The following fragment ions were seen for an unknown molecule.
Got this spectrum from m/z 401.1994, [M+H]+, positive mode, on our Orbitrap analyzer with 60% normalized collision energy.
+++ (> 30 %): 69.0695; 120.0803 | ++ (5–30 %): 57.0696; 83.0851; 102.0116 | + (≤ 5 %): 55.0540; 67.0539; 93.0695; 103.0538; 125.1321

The [M+H]+ assignment implies a neutral mass of 401.1994 - 1.0073 = 400.1921 Da.
Within 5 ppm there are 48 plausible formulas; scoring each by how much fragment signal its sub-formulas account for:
C16H29ClN8S -0.8 ppm, 100%
C14H25FN10OS +0.9 ppm, 100%
C21H28N4O2S -2.9 ppm, 100%
C19H27F3N4S +3.2 ppm, 100%
C17H24N10S +3.8 ppm, 100%
Coverage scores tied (C21H28N4O2S, C17H24N10S); formula set to C21H28N4O2S (-2.9 ppm, RDBE 10).
Fragment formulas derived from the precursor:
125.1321 C9H17+, loss of C12H12N4O2S
120.0803 C8H10N+, loss of C13H19N3O2S; phenylalanine immonium
103.0538 C8H7+, loss of C13H22N4O2S
102.0116 C2H4N3S+, loss of C19H25NO2
83.0851 C6H11+, loss of C15H18N4O2S
69.0695 C5H9+, loss of C16H20N4O2S
57.0696 C4H9+, loss of C17H20N4O2S; butyl cation
Interpreted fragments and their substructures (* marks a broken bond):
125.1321 *C1CCC(C(C)C)CC1
120.0803 *NC(*)Cc1ccccc1
103.0538 *C(*)Cc1ccccc1
102.0116 *Nc1nncs1
The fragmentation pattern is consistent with CC(C)C1CCC(C(=O)NC(Cc2ccccc2)C(=O)Nc2nncs2)CC1, formula C21H28N4O2S.
